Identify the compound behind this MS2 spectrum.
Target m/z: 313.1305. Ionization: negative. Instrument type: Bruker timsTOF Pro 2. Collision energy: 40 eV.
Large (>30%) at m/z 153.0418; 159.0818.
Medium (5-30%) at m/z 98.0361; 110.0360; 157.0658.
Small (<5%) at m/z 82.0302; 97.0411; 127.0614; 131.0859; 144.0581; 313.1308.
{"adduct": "[M-H]-", "formula": "C16H18N4O3", "name": "3,4,7-trimethyl-N-[2-(5-oxo-4,5-dihydro-1H-1,2,4-triazol-3-yl)ethyl]-1-benzofuran-2-carboxamide", "smiles": "Cc1ccc(C)c2c(C)c(C(=O)NCCc3n[nH]c(=O)[nH]3)oc12"}
